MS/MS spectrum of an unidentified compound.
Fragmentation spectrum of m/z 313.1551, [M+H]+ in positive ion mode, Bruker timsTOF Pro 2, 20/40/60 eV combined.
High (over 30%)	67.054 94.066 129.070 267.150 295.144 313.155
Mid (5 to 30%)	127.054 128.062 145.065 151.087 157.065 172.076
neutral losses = H2O (water) to 295.144, CH2O2 (formic acid (or H2O + CO)) to 267.150
formula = C18H20N2O3
smiles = N#CC1(C(=O)N2CC(C(=O)O)C(c3ccccc3)C2)CCCC1
